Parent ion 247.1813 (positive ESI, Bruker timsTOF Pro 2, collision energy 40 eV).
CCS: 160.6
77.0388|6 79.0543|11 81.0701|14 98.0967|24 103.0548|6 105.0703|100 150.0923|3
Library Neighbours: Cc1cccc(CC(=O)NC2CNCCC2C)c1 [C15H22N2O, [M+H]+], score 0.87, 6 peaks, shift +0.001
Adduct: [M+H]+
Formula: C15H22N2O
Name: rac-N-[(1R,2R)-2-aminocyclohexyl]-2-phenylpropanamide
Smiles: CC(C(=O)NC1CCCCC1N)c1ccccc1
